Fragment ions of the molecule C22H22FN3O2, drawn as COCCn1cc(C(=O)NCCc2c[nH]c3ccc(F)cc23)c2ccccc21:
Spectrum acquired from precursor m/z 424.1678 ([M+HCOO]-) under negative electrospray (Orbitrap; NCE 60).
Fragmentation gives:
41.9979 Th / 100
44.9976 Th / 27
116.0496 Th / 3
134.0401 Th / 5
146.0398 Th / 2
148.0555 Th / 4
159.0550 Th / 4
177.0819 Th / 7
217.0963 Th / 3
